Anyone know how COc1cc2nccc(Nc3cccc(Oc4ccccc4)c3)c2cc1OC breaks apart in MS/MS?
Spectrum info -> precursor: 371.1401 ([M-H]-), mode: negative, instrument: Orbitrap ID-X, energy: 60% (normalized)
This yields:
#Product m/z	I(rel)	Ion
93.0341	75	C6H5O-
201.0451	12
208.0634	10
219.0555	32
220.0632	19
235.0503	12
258.0912	7
285.1020	24
294.0786	11	C20H10N2O-
295.0864	10	C20H11N2O-
313.0970	100	C20H13N2O2-
325.0964	9	C21H13N2O2-
327.1123	29	C21H15N2O2-
340.0835	9	C21H12N2O3-
341.0915	34	C21H13N2O3-
355.1073	24	C22H15N2O3-
